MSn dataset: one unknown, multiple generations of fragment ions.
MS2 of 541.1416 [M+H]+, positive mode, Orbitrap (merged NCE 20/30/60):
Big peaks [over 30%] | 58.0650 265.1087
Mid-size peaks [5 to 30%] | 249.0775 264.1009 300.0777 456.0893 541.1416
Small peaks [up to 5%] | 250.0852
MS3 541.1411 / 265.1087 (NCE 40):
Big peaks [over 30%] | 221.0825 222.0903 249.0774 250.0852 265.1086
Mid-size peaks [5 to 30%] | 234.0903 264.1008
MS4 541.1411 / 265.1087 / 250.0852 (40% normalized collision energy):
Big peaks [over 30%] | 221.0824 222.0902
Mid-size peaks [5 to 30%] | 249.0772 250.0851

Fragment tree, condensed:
C25H26ClN6O4S+, minus C10H13ClN2O3S gives C15H13N4O+, minus CH3 gives C14H10N4O+
{"formula": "C25H25ClN6O4S", "class": "Carboxylic acids and derivatives / Amino acids, peptides, and analogues", "smiles": "COc1ccc(Cl)c(Nc2nc3ccccc3nc2NS(=O)(=O)c2cccc(NC(=O)C(C)(C)N)c2)c1", "name": "Pilaralisib"}
